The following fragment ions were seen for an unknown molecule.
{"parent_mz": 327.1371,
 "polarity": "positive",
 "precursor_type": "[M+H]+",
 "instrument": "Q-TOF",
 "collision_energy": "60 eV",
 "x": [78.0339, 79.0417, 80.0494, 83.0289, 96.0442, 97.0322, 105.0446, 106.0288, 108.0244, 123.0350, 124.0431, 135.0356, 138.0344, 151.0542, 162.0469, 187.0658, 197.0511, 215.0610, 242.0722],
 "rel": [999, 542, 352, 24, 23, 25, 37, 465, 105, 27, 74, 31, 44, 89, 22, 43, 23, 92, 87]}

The [M+H]+ assignment implies a neutral mass of 327.1371 - 1.0073 = 326.1298 Da.
54 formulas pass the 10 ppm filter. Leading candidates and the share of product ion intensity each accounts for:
C15H22N2O4S -0.6 ppm, 91%
C8H17ClF2N10 +1.2 ppm, 91%
C13H16F2N6O2 -1.4 ppm, 91%
C16H15FN6O +2.1 ppm, 100%
C14H20FN4O2P -3.0 ppm, 91%
C16H15FN6O (+2.1 ppm, RDBE 12) gives the best fit to the product ions.
Sub-formulas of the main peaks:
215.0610 C12H8FN2O+, loss of C4H8N4
108.0244 C6H3FN+, loss of C10H13N5O
106.0288 C6H4NO+, loss of C10H12FN5
80.0494 C5H6N+, loss of C11H10FN5O
78.0339 C5H4N+, loss of C11H12FN5O
Putative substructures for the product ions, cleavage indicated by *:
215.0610 *c1ccc(NC(=O)c2cccnc2)cc1F
108.0244 *Nc1ccc(*)c(F)c1
106.0288 *C(=O)c1cccnc1
80.0494 *c1cccnc1
We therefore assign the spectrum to CC(C)n1nnnc1-c1ccc(NC(=O)c2cccnc2)cc1F, a compound of formula C16H15FN6O.
